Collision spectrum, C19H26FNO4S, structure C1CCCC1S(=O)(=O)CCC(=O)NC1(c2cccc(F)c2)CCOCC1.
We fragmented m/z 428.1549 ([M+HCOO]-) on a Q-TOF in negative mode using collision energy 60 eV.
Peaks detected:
MEDIUM | 64.971 [HO2S-] / 124.077 [C7H10NO-]
LARGE | 63.963 [O2S-] / 133.034 [C5H9O2S-]
CCS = 197.1
